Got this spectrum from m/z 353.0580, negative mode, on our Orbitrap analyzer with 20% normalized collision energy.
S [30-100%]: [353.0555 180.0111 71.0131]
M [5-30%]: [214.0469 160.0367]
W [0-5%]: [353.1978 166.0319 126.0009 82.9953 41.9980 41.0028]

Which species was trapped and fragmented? [M-H]-
Mass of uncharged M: 354.0650
Composition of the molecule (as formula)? C16H13F3N2O2S
Product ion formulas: 41.0028 C2HO-
What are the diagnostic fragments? 41.9980 = cyanate
2D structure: O=C(Nc1ccccc1C(F)(F)F)C1CN(C(=O)c2cccs2)C1
